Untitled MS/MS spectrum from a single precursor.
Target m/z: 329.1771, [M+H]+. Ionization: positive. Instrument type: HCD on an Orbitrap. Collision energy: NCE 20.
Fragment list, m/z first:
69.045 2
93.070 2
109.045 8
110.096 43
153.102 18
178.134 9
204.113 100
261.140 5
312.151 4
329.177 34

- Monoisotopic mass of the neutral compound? 328.1699
- PRECURSOR_FORMULA: C18H22FN4O+
- Major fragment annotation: 204.113 C11H14N3O+; 153.102 C8H13N2O+; 110.096 C7H12N+
- Give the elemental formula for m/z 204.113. C11H14N3O+
- How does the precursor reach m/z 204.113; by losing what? C7H8FN
- Molecular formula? C18H21FN4O
- Groups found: urea, benzene ring, piperidine, pyrrolidine, pyrazole, aryl fluoride
- Predicted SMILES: O=C(NCc1ccc(F)cc1)N1C2CCC1CC(n1cccn1)C2
